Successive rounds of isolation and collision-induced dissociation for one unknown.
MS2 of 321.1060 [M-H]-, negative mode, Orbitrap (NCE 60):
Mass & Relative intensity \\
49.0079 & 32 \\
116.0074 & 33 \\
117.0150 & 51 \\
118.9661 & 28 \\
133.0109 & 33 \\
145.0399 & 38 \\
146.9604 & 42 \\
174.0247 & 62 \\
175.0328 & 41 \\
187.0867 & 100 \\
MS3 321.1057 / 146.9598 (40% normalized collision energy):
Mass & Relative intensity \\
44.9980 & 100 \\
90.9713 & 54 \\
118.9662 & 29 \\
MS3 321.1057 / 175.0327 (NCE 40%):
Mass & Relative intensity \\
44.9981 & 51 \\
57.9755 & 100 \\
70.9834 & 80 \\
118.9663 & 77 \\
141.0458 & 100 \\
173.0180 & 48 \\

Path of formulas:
C19H17N2OS-, minus C10H10O gives C9H7N2S-
1. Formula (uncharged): C19H18N2OS
2. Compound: 2-phenyl-N-(4-phenyl-1,3-thiazol-2-yl)butanamide
3. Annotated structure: CCC(C(=O)Nc1nc(-c2ccccc2)cs1)c1ccccc1
